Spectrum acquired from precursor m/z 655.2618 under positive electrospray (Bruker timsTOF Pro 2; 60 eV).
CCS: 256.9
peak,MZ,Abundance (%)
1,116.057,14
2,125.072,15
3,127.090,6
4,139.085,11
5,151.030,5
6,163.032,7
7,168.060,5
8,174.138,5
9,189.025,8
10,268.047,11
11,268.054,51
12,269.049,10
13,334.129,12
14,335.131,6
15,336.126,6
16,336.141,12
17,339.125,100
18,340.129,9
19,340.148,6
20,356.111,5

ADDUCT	[2M+Na]+
FORMULA	C16H20N4OS
RDBE	9
SMILES	CC(C)(c1ccccc1)c1nnc(NC(=O)N2CCCC2)s1
